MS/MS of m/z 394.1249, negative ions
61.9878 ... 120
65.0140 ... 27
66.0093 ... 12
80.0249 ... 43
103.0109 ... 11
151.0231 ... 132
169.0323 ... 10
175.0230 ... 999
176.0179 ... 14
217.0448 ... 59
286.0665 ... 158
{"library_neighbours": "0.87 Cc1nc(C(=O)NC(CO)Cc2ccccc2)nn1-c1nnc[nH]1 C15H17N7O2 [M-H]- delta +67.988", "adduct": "[M-H]-", "formula": "C16H16F3N7O2", "fragments": "286.0665 C9H7F3N7O-, 217.0448 C6H4F3N6-, 80.0249 C3H2N3-", "groups": "amide; alcohol; benzene ring; trifluoromethyl", "smiles": "Cc1nc(C(=O)NC(CO)Cc2ccccc2)nn1-c1n[nH]c(C(F)(F)F)n1", "instrument": "Orbitrap ID-X", "collision_energy": "NCE 60"}
